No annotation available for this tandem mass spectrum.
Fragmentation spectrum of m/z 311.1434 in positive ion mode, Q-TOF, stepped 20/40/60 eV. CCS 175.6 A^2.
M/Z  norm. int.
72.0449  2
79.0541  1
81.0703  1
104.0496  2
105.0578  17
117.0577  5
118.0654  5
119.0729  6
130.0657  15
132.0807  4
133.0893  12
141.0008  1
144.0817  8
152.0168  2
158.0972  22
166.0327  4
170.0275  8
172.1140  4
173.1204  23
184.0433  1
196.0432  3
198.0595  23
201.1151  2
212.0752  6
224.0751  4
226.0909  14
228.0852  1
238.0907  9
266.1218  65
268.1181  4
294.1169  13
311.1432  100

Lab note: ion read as [M+H]+, so M = 311.1434 - 1.0073 = 310.1361 Da.
Accurate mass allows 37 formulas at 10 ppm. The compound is C15H22N2O3S (+3.3 ppm, 6 rings plus double bonds).
Reading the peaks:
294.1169 C15H20NO3S+, loss of ammonia (H3N)
266.1218 C14H20NO2S+, loss of formamide (or NH3 + CO) (CH3NO)
226.0909 C11H16NO2S+, loss of C4H7NO
198.0595 C9H12NO2S+, loss of C6H11NO
173.1204 C12H15N+, loss of C3H8NO3S
158.0972 C11H12N+, loss of C4H11NO3S
133.0893 C9H11N+, loss of C6H12NO3S
130.0657 C9H8N+, loss of C6H15NO3S
105.0578 C7H7N+, loss of C8H16NO3S
The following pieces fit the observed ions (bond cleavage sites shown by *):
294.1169 *C(=O)C1CCC(C)N(c2ccc(S(=O)(=O)CC)cc2)C1
266.1218 *C1CCC(C)N(c2ccc(S(=O)(=O)CC)cc2)C1
198.0595 *CN(*)c1ccc(S(=O)(=O)CC)cc1
173.1204 *c1ccc(N2CC(*)CCC2C)cc1
Compound: CCS(=O)(=O)c1ccc(N2CC(C(N)=O)CCC2C)cc1; Formula: C15H22N2O3S
